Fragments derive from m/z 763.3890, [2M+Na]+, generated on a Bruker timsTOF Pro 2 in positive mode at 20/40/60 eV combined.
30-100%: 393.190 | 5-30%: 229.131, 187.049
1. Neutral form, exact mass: 370.2005
2. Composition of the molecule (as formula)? C20H26N4O3
3. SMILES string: Cc1cc(C)c(NC(=O)CN(C)C(=O)Nc2c(C)ccn(C)c2=O)c(C)c1
